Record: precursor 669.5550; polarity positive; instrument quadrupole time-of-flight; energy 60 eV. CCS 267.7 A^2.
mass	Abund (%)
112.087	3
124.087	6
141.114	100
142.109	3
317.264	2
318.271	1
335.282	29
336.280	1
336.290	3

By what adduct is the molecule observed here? [2M+H]+
Which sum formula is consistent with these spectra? C19H34N4O
Give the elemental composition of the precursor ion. C38H69N8O2+
Molecular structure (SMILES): CCC(C)(C)C1CCC(CC(=O)NCC(C)c2nncn2C)CC1
